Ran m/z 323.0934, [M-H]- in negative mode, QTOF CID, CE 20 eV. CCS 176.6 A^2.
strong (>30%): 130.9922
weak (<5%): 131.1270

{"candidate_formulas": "C13H22Cl2N2O3 (-0.2 ppm), C12H16N6O3S (+0.7 ppm), C10H19F3O8 (-7.8 ppm); 70 CHNOPSFCl formulas within 10 ppm", "formula": "C12H16N6O3S", "fragments": "130.9922 C3H3N2O2S-", "groups": "lactam; sulfonamide; imidazole; pyrazole", "smiles": "Cn1nccc1N1CCCC(NS(=O)(=O)c2c[nH]cn2)C1=O"}
